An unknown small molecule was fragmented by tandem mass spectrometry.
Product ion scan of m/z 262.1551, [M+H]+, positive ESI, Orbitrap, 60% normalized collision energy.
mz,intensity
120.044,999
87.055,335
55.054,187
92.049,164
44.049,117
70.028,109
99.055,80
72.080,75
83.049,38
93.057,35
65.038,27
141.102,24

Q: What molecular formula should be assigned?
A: C14H19N3O2
Q: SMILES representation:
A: CCCC1C(=O)NCCN1C(=O)Cc1ccncc1
